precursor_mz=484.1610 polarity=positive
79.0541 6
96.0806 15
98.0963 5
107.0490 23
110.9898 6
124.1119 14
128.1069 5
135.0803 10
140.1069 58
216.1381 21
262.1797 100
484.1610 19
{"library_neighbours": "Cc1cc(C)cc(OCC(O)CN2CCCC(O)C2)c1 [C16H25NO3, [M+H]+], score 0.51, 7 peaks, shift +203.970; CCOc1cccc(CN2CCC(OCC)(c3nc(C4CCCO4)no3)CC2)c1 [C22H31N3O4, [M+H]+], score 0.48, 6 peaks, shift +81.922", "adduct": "[M]+", "formula": "C26H30NO4S2+", "fragments": "262.1797 C16H24NO2+; 216.1381 C14H18NO+; 140.1069 C8H14NO+; 107.0490 C7H7O+; 96.0806 C6H10N+", "class": "Quinuclidines", "smiles": "c1ccc(OCCC[N+]23CCC(CC2)C(OC(=O)C(O)(c2cccs2)c2cccs2)C3)cc1", "name": "Aclidinium", "instrument": "Orbitrap ID-X, MSn scans merged into one pseudo-MS2", "collision_energy": "NCE 20/40/45/60 merged"}
